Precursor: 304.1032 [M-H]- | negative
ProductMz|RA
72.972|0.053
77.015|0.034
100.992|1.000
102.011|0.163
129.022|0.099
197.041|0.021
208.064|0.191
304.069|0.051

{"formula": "C13H18ClF2N3O", "rdbe": "5", "smiles": "CCn1ncc(Cl)c1C(=O)NC1(C(F)F)CCCCC1", "instrument": "Bruker timsTOF Pro 2", "collision_energy": "40 eV", "ccs": "162.5"}
